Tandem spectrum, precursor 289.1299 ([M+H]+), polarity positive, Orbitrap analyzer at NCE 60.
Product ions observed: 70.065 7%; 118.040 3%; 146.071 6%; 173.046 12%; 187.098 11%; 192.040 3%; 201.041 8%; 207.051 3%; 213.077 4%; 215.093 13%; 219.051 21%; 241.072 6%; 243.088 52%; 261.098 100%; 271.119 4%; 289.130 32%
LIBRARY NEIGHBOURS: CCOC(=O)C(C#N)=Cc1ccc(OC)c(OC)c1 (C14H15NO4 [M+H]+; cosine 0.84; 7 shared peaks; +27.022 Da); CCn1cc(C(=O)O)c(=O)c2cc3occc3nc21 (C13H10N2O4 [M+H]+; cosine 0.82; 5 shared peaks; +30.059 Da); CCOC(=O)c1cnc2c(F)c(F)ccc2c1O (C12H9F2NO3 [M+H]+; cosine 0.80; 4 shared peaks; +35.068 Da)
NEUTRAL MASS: 288.1222
FORMULA: C14H16N4O3
NEUTRAL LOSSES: C2H4 (ethylene) to 261.098
RDBE: 9
CLASS: Pyridopyrimidines
NAME: piromidic acid
SMILES: CCn1cc(C(=O)O)c(=O)c2cnc(N3CCCC3)nc21
